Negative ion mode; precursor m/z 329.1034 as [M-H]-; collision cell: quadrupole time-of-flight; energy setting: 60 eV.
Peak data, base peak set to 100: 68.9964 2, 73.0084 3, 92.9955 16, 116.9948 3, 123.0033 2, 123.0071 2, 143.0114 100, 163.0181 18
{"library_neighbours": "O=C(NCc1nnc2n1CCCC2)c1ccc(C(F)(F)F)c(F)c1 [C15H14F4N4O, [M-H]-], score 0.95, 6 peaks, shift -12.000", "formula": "C14H14F4N4O", "fragments": "163.0181 C7H3F4-, 143.0114 C7H2F3-", "smiles": "c1ccc(C(F)(F)F)c(F)c1C(=O)NCCCc1n[nH]c(C)n1"}
